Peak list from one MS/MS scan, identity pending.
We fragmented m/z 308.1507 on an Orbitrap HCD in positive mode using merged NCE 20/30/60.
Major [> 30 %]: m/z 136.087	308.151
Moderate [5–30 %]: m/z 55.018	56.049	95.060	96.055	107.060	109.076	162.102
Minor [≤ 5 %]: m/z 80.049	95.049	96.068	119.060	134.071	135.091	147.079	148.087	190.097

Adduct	[M+H]+
Formula	C17H17N5O
Smiles	Cc1cnc(C)c(N2CC(c3nc(-c4ccccc4)no3)C2)n1
